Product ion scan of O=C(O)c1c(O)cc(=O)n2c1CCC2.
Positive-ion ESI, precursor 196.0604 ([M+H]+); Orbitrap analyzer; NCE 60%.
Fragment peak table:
ions = [
    (54.0336, 8),
    (55.0540, 7),
    (65.0382, 6),
    (67.0413, 6, "C4H5N+"),
    (68.9967, 42),
    (79.0538, 7),
    (82.0647, 15),
    (86.0032, 15),
    (110.0597, 100, "C6H8NO+"),
    (134.0596, 75, "C8H8NO+"),
    (152.0702, 17, "C8H10NO2+"),
    (196.0601, 18, "C9H10NO4+")
]
